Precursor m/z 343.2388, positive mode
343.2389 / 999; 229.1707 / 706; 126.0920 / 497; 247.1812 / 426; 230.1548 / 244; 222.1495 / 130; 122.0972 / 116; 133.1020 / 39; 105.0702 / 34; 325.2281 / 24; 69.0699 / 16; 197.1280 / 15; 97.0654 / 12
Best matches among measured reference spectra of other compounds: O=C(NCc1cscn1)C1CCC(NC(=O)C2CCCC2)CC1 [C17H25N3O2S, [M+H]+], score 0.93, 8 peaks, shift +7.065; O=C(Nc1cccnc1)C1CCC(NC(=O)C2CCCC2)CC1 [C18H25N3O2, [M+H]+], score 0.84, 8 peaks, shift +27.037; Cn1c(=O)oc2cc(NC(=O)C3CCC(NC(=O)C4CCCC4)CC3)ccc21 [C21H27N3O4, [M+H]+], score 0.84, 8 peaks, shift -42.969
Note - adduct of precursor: [M+H]+
State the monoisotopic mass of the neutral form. 342.2307
Formula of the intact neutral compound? C21H30N2O2
Formula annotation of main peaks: 247.1812 C15H23N2O+; 229.1707 C15H21N2+; 126.0920 C7H12NO+
Connectivity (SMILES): O=C(NCCc1ccccc1)C1CCC(NC(=O)C2CCCC2)CC1
MS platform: Bruker timsTOF Pro 2
Which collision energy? 20 eV
CCS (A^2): 189.1
